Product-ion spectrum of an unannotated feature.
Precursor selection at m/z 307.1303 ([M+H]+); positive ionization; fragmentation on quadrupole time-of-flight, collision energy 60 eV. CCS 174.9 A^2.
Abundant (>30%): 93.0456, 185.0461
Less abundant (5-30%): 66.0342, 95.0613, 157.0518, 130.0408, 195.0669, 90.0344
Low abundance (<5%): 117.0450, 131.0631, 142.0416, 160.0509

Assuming [M+H]+, what neutral mass results? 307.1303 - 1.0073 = 306.1230 Da.
Accurate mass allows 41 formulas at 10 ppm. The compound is C16H14N6O (+0.4 ppm, 13 rings plus double bonds).
Working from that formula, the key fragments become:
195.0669 C11H7N4+, loss of C5H8N2O
185.0461 C9H5N4O+, loss of C7H10N2
157.0518 C8H5N4+, loss of C8H10N2O
95.0613 C5H7N2+, loss of C11H8N4O
93.0456 C5H5N2+, loss of C11H10N4O
Result: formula C16H14N6O, SMILES CCn1c(NC(=O)c2cnc(C)cn2)nc2cc(C#N)ccc21
